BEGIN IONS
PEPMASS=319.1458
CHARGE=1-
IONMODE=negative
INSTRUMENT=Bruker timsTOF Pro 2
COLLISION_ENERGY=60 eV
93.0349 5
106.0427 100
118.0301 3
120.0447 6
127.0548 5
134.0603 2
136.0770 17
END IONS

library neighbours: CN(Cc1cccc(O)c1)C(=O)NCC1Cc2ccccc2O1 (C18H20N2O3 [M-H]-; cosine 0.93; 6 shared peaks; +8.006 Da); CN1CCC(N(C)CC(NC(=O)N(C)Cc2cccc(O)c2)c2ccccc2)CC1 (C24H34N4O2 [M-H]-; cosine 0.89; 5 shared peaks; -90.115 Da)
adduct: [M-H]-
neutral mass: 320.1525
candidate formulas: C12H22ClFN6O (+1.0 ppm), C20H20N2O2 (+1.9 ppm), C12H21F5N2O2 (+2.4 ppm), C9H23ClF2N6O2 (-2.6 ppm), C13H25FN4S2 (+8.2 ppm); 34 CHNOPSFCl formulas within 10 ppm
formula: C20H20N2O2
smiles: CN(Cc1cccc(O)c1)C(=O)NCc1cccc2ccccc12
